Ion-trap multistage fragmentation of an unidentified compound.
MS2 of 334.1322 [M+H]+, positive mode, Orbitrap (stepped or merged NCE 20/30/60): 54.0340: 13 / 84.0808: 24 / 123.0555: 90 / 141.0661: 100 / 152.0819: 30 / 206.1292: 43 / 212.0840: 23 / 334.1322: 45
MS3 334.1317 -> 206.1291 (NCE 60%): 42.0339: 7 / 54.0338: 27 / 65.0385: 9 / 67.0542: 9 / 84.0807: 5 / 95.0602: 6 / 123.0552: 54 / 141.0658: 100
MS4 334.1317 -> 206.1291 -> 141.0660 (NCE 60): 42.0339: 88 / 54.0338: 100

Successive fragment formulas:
C17H21ClN3O2+ -(C6H5ClO)-> C11H16N3O+
Which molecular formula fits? C17H20ClN3O2. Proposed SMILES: Cc1[nH]nc(C(=O)N2CCC(Oc3ccccc3Cl)CC2)c1C.
